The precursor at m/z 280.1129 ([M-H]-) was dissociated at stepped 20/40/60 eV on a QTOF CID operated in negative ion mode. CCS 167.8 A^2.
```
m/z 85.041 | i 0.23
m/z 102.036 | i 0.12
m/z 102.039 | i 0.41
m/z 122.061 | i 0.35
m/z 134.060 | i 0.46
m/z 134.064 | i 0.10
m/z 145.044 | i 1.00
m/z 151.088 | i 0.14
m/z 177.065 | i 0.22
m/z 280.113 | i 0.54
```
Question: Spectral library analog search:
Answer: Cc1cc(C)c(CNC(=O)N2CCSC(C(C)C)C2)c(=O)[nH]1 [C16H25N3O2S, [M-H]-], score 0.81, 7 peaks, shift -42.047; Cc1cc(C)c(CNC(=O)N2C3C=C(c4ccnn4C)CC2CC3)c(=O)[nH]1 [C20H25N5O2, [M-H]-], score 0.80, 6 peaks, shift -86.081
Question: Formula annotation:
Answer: C13H19N3O2S
Question: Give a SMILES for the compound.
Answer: Cc1cc(C)c(CNC(=O)N2CCSCC2)c(=O)[nH]1
Question: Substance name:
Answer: N-[(4,6-dimethyl-2-oxo-1,2-dihydropyridin-3-yl)methyl]thiomorpholine-4-carboxamide
